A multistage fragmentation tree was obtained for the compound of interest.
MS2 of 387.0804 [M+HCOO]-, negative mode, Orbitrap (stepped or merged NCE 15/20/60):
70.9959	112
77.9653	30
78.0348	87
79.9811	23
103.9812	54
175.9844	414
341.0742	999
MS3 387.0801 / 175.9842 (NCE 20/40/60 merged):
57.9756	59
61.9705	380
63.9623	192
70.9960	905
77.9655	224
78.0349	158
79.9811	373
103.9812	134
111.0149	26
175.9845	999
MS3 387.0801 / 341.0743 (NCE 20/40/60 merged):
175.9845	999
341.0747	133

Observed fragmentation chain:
C14H19N4O5S2-, minus C9H13N3O3 gives C5H6NO2S2-
C14H19N4O5S2-, minus CH2O2 gives C13H17N4O3S2-
Q: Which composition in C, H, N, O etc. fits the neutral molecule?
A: C13H18N4O3S2
Q: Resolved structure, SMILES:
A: Cc1cc(S(N)(=O)=O)sc1C(=O)NCCCn1ccnc1C
